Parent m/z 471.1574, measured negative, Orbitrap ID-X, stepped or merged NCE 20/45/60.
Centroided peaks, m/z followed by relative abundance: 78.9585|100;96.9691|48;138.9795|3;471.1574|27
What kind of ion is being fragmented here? [M-H]-
What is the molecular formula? C22H30FO8P
Are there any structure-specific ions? 96.9691 = dihydrogen phosphate; 78.9585 = metaphosphate
What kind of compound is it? Pregnane steroids
Substructure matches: ketone; alcohol; phosphate; steroid-type tetracycle
Identify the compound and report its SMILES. CC1CC2C3CCC4=CC(=O)C=CC4(C)C3(F)C(O)CC2(C)C1(O)C(=O)COP(=O)(O)O
